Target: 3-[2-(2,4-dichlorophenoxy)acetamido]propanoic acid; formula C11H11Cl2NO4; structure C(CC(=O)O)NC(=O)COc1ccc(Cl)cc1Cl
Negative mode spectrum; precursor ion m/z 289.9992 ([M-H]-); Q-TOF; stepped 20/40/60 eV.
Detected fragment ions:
strong (>30%): 159.9724 160.9562 [C6H3Cl2O-] 217.9779 [C8H6Cl2NO2-]
medium (5-30%): 124.9795 [C6H2ClO-] 182.0008 [C8H5ClNO2-] 289.9996 [C11H10Cl2NO4-]
weak (<5%): 88.0395 [C3H6NO2-] 123.9953
